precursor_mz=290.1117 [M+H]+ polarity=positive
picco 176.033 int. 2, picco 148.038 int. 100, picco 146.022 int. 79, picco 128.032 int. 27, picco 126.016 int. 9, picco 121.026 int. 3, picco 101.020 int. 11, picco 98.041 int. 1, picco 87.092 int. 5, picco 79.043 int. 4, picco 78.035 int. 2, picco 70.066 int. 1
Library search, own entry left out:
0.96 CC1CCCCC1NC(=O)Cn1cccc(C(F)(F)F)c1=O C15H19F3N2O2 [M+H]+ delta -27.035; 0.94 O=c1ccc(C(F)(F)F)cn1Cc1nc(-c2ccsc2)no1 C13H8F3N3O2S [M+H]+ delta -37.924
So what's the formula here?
C12H14F3N3O2
SMILES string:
NC1CCN(C(=O)Cn2cccc(C(F)(F)F)c2=O)C1
Instrument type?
Bruker timsTOF Pro 2
Which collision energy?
60 eV
CCS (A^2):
156.6
